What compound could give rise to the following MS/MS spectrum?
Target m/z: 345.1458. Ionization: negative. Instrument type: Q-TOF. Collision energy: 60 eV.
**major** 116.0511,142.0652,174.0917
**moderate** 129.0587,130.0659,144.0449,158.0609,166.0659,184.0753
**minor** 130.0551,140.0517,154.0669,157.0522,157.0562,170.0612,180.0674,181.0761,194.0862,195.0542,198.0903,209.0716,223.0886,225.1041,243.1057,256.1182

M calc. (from [M-H]-): 345.1458 + 1.0073 = 346.1531 Da
68 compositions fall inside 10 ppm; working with C18H22N2O5 (+0.6 ppm; RDBE 9).
Product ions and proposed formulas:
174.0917 C11H12NO-, loss of C7H9NO4
166.0659 C12H8N-, loss of C6H13NO5
158.0609 C10H8NO-, loss of C8H13NO4
144.0449 C9H6NO-, loss of C9H15NO4
142.0652 C10H8N-, loss of C8H13NO5
130.0659 C9H8N-, loss of C9H13NO5
129.0587 C9H7N-, loss of C9H14NO5
116.0511 C8H6N-, loss of C10H15NO5
Fragment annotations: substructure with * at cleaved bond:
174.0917 *c1cn(CCOC)c2ccccc12
144.0449 *C(=O)c1cn(*)c2ccccc12
142.0652 *CCn1cc(*)c2ccccc21
130.0659 *Cn1cc(*)c2ccccc21
The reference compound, COCCn1cc(C(=O)N2CCOC(CC(=O)O)C2)c2ccccc21, has the formula C18H22N2O5.
